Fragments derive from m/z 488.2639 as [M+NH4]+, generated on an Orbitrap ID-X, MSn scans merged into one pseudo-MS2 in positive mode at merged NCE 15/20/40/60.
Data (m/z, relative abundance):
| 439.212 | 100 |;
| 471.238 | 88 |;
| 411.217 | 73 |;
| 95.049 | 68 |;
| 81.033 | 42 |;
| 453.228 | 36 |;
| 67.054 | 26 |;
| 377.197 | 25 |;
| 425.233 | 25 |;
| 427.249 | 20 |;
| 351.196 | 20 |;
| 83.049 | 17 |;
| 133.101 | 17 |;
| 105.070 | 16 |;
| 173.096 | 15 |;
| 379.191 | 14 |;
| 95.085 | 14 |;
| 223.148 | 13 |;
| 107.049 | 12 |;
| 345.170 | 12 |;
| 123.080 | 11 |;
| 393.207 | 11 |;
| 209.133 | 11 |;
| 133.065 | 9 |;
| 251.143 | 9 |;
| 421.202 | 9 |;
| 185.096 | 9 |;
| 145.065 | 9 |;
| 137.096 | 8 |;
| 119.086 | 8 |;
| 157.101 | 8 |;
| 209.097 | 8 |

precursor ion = C27H38NO7+
formula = C27H34O7
class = Lipids and lipid-like molecules > Prenol lipids > Triterpenoids
np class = Terpenoids > Triterpenoids > Limonoids
name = Methyl angolensate
smiles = C1(CC(=O)OC)C(C)(C)C(=O)CC2OC34CC(=O)OC(c5ccoc5)C3(C)CCC(C4=C)C21C
main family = Meliaceae
